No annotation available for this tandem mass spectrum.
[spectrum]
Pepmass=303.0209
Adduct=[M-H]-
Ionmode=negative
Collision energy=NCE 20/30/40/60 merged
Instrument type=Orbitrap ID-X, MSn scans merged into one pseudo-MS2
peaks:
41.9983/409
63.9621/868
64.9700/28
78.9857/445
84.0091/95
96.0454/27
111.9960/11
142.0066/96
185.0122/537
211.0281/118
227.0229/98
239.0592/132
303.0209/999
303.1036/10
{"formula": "C11H13ClN2O4S", "smiles": "COc1ncc(C(=O)NC2CCS(=O)(=O)C2)cc1Cl"}
